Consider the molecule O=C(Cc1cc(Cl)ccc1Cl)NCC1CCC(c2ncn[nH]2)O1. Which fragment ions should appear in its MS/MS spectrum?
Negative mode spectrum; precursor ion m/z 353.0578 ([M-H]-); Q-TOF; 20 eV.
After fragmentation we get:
LARGE [> 30 %]: 167.094 193.073 353.057 | MEDIUM [5–30 %]: 158.978 184.956
